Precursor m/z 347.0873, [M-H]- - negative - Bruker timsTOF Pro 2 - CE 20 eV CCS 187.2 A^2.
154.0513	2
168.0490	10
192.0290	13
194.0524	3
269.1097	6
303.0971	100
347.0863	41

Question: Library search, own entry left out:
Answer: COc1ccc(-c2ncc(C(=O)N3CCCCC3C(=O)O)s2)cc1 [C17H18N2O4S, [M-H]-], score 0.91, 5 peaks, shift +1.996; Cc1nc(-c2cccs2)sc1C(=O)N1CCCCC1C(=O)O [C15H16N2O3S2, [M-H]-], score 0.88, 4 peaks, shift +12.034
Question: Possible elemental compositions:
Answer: C17H17FN2O3S (+0.5 ppm), C14H24ClF3S2 (-4.1 ppm), C13H16F3N4O2P (-4.9 ppm), C22H17ClO2 (+8.2 ppm); 107 CHNOPSFCl formulas within 10 ppm
Question: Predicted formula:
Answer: C17H17FN2O3S
Question: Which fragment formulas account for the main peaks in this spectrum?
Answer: 303.0971 C16H16FN2OS-, 192.0290 C10H7FNS-
Question: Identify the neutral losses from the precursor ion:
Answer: CO2 (carbon dioxide) to 303.0971
Question: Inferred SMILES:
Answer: Fc1ccc(Cc2ncc(C(=O)N3CCCCC3C(=O)O)s2)cc1
